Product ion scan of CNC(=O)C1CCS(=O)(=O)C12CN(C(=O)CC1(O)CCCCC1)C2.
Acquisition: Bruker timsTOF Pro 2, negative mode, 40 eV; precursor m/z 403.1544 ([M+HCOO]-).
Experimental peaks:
HIGH | 134.061 [C8H8NO-], 136.077 [C8H10NO-], 193.098 [C10H13N2O2-], 195.114 [C10H15N2O2-]
MID | 108.046 [C6H6NO-], 138.093 [C8H12NO-], 151.088 [C8H11N2O-], 153.104 [C8H13N2O-], 167.083 [C8H11N2O2-], 180.090 [C9H12N2O2-]
LOW | 124.077 [C7H10NO-], 291.170 [C16H23N2O3-]
CCS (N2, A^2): 189.8
